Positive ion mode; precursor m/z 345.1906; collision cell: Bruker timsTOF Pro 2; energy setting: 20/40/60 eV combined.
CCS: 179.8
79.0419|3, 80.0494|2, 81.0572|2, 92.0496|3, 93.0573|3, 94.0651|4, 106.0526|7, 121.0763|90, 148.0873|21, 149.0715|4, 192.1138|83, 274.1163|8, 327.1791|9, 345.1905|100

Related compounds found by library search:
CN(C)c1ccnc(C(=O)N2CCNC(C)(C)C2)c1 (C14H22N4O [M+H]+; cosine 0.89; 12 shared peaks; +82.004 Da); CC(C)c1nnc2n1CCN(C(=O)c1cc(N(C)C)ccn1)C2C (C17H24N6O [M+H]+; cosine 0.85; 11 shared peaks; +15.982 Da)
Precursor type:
[M+H]+
Candidate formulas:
C14H28F3N2O2P (-2.1 ppm), C11H29N4O6P (+2.5 ppm), C16H23F3N4O (+2.7 ppm); 44 CHNOPSFCl formulas within 10 ppm
Assigned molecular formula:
C16H23F3N4O
Label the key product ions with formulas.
327.1791 C16H22F3N4+; 274.1163 C12H15F3N3O+; 192.1138 C10H14N3O+; 148.0873 C8H10N3+; 121.0763 C7H9N2+
Can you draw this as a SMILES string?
CN(C)c1ccnc(C(=O)N2CCN(CC(F)(F)F)CC2(C)C)c1
